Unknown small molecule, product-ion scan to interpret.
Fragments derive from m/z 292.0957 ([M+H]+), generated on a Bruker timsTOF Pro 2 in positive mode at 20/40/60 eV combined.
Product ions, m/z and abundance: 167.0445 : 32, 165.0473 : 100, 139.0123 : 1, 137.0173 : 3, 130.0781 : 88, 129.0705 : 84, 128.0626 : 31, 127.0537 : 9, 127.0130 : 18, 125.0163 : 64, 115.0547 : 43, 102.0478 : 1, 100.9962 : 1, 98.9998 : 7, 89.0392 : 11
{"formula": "C13H14ClN5O", "smiles": "O=C(Cn1cnnn1)NC(c1ccc(Cl)cc1)C1CC1"}
